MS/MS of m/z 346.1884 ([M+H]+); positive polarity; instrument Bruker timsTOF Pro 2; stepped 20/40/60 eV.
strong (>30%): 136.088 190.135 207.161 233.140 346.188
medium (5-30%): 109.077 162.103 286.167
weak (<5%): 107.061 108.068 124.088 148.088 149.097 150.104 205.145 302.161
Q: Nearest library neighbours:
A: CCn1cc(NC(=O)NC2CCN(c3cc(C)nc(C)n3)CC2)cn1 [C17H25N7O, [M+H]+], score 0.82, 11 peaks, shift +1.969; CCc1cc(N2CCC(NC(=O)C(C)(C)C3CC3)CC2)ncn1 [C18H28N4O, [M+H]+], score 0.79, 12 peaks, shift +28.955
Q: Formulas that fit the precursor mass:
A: C14H30ClF2N3S (-1.7 ppm), C15H28N3O4P (-1.8 ppm), C17H23N5O3 (+3.0 ppm), C17H23F4N3 (-4.9 ppm), C12H24ClN9O (+5.5 ppm); 36 CHNOPSFCl formulas within 10 ppm
Q: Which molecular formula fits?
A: C17H23N5O3
Q: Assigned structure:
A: COCc1nocc1C(=O)NC1CCN(c2cc(C)nc(C)n2)CC1
